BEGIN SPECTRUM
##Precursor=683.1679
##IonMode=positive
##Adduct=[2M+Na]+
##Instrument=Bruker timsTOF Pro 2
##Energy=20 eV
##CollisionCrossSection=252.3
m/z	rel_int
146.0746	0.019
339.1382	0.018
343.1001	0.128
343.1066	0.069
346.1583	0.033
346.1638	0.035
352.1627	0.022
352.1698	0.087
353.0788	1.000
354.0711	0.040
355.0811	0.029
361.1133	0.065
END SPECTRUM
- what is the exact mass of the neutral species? 330.0886
- Assigned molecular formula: C13H18N2O6S
